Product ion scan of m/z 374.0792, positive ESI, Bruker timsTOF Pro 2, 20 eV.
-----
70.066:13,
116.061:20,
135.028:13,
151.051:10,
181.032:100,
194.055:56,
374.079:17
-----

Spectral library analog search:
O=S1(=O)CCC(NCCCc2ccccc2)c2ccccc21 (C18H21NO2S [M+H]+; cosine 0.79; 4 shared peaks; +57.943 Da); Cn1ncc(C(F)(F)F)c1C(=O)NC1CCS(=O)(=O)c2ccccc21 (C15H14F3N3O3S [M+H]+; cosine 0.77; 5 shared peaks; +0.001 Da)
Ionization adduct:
[M+H]+
Candidate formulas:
C15H14F3N3O3S (+3.0 ppm), C12H14Cl2FN9 (-3.8 ppm), C16H20ClNO5S (-8.4 ppm), C10H19ClF3NO8 (-8.6 ppm); 145 CHNOPSFCl formulas within 10 ppm
Determine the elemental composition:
C15H14F3N3O3S
SMILES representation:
Cn1nc(C(F)(F)F)cc1C(=O)NC1CCS(=O)(=O)c2ccccc21
